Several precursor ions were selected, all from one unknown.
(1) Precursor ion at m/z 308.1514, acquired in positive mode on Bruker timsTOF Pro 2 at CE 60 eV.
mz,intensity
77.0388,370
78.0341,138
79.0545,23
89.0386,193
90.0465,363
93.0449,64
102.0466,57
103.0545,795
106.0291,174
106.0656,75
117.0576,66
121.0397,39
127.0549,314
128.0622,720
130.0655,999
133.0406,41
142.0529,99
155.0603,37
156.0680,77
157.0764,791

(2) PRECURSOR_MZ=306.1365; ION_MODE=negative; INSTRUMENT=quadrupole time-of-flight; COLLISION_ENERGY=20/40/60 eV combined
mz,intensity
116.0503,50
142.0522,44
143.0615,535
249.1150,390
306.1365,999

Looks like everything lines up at 307.1441 from 308.1514 as [M+H]+; 307.1438 from 306.1365 as [M-H]- neutral.
{"formula": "C17H17N5O", "fragments": "from the [M-H]- precursor, 249.1150 C15H13N4-, 143.0615 C9H7N2-, 142.0522 C9H6N2-", "smiles": "CNC(=O)c1cccnc1NCc1ccc(-n2cccn2)cc1", "name": "N-methyl-2-({[4-(1H-pyrazol-1-yl)phenyl]methyl}amino)pyridine-3-carboxamide"}
